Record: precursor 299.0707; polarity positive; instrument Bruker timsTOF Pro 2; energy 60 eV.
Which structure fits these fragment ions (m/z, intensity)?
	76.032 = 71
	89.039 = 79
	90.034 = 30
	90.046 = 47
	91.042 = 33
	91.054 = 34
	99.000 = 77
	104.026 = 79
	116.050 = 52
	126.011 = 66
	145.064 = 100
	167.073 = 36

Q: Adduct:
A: [M+H]+
Q: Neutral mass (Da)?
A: 298.0621
Q: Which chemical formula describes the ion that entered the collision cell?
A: C15H12ClN4O+
Q: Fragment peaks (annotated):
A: 167.073 C12H9N+; 126.011 C6H5ClN+; 91.042 C6H5N+; 89.039 C7H5+; 76.032 C6H4+
Q: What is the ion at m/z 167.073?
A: C12H9N+
Q: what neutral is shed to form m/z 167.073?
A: C3H3ClN3O
Q: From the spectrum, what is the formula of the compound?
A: C15H11ClN4O
Q: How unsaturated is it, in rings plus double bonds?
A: 12
Q: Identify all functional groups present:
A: amide; benzene ring; aryl chloride
Q: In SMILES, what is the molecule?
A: O=C(Nc1ccc(Cl)cc1)c1ccc(-n2ccnn2)cc1
